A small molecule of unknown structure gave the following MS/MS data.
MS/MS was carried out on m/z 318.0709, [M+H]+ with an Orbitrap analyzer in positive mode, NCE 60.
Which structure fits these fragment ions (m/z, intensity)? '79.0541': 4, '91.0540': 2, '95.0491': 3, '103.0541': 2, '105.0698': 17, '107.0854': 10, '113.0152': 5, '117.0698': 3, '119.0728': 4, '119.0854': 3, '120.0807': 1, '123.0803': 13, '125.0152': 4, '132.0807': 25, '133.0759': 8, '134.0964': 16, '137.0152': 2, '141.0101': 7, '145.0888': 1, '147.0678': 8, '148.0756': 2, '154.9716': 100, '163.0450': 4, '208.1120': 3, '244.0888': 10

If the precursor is [M+H]+, then M = 318.0709 - 1.0073 = 317.0636 Da.
Mass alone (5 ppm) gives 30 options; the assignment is C17H16ClNOS, error -1.5 ppm, RDBE 10.
Fragment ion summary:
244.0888 C15H15ClN+, loss of C2H2OS
154.9716 C7H4ClS+, loss of C10H13NO
147.0678 C9H9NO+, loss of C8H8ClS
134.0964 C9H12N+, loss of C8H5ClOS
132.0807 C9H10N+, loss of C8H7ClOS
107.0854 C8H11+, loss of C9H6ClNOS
105.0698 C8H9+, loss of C9H8ClNOS
Cleaved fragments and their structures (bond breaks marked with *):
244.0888 *C(c1ccccc1Cl)N(*)c1cc(C)cc(C)c1
154.9716 *SC(*)c1ccccc1Cl
147.0678 *C(=O)N(*)c1cc(C)cc(C)c1
107.0854 *c1cc(C)cc(C)c1
Assigned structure Cc1cc(C)cc(N2C(=O)CSC2c2ccccc2Cl)c1; molecular formula C17H16ClNOS.
The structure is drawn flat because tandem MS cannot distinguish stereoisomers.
